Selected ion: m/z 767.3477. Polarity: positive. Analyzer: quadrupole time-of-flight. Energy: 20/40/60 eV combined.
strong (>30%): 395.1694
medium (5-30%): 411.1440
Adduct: [2M+Na]+
What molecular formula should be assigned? C19H24N4O4
Ion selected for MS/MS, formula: C38H48N8NaO8+
Fragmentation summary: 395.1694 C19H24N4NaO4+
